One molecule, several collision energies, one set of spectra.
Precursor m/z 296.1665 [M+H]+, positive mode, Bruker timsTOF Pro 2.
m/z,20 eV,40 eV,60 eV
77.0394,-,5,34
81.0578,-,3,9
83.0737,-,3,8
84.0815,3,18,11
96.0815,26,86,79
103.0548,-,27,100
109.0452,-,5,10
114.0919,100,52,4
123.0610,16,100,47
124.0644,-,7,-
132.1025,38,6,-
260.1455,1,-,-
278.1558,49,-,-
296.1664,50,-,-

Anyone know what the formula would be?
C16H22FNO3
Translate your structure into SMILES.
CC(CC(=O)N1CCCC(O)(CO)C1)c1ccc(F)cc1
